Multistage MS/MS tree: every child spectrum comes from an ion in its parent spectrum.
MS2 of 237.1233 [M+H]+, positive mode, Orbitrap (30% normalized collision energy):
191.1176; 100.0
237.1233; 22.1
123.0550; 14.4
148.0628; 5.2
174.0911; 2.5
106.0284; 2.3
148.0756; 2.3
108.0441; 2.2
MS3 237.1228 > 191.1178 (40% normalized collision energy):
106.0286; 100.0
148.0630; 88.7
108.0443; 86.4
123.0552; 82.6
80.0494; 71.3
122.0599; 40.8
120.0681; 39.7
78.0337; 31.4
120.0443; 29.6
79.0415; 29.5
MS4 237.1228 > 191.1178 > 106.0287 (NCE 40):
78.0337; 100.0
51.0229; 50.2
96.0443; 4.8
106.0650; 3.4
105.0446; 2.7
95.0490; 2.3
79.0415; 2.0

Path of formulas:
C12H17N2O3+ -(CH2O2)-> C11H15N2O+ -(C5H11N)-> C6H4NO+
FORMULA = C12H16N2O3
SMILES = CC(C)C(C)(NC(=O)c1cccnc1)C(=O)O
